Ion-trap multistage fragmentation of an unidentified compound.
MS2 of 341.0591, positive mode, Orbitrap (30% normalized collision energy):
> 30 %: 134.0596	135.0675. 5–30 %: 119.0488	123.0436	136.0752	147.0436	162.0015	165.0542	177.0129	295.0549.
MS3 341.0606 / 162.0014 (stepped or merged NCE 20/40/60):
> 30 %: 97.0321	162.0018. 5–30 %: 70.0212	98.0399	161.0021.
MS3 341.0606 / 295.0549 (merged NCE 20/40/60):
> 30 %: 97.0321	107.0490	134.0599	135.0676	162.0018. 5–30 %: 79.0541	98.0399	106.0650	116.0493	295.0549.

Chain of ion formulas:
C14H14FN2O5S+, minus C9H9NO3 gives C5H5FNO2S+
C14H14FN2O5S+, minus CH2O2 gives C13H12FN2O3S+
{"adduct": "[M+H]+", "formula": "C14H13FN2O5S", "smiles": "O=C(O)C(Cc1ccc(O)cc1)NS(=O)(=O)c1cncc(F)c1"}
